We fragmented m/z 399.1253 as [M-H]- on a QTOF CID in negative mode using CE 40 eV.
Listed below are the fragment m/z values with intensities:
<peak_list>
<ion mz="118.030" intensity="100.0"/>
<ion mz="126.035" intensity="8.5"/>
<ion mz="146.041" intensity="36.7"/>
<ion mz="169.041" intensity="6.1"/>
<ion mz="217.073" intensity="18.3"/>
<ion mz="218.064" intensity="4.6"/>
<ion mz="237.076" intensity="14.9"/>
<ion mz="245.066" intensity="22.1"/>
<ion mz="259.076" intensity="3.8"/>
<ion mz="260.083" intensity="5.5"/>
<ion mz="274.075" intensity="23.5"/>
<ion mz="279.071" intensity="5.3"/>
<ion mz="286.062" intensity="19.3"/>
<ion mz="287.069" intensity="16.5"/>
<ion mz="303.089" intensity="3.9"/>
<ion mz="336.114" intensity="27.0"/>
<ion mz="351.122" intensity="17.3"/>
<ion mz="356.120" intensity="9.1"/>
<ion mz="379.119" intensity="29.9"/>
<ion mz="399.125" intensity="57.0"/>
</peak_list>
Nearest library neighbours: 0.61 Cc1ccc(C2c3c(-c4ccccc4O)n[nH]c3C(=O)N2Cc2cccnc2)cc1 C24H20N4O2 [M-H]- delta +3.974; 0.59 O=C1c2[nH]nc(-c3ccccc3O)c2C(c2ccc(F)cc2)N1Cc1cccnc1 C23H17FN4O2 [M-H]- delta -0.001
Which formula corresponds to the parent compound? C23H17FN4O2
Proposed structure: O=C1c2[nH]nc(-c3ccccc3O)c2C(c2ccccc2F)N1Cc1ccncc1
